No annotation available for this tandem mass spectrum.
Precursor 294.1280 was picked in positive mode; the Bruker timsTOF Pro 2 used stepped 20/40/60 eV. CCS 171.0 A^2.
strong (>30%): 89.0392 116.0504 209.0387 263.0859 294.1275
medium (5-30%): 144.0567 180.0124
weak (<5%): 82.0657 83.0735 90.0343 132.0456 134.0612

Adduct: [M+H]+
Neutral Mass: 293.1198
Precursor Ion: C14H20N3O2S+
Fragments: 263.0859 C13H15N2O2S+; 209.0387 C9H9N2O2S+; 116.0504 C8H6N+
Neutral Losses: CH5N (methylamine) to 263.0859
Formula: C14H19N3O2S
Rdbe: 7
Groups: secondary amine, nitrile, sulfonamide, benzene ring, piperidine
Smiles: CNC1CCN(S(=O)(=O)c2cc(C#N)ccc2C)CC1
